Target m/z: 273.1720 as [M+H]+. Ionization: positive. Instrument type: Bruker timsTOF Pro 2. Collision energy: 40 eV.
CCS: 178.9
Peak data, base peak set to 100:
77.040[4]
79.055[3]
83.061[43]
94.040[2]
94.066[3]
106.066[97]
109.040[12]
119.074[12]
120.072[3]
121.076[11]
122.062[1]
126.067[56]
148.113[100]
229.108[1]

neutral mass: 272.1637
precursor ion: C15H21N4O+
fragments: 148.113 C10H14N+, 126.067 C5H8N3O+, 109.040 C5H5N2O+, 106.066 C7H8N+, 83.061 C4H7N2+
diagnostic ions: 77.040 = phenyl
formula: C15H20N4O
rdbe: 8
smiles: C(=O)(NCc1ccc(NCCC)cc1)c1ccnn1C
name: 1-methyl-N-{[4-(propylamino)phenyl]methyl}-1H-pyrazole-5-carboxamide
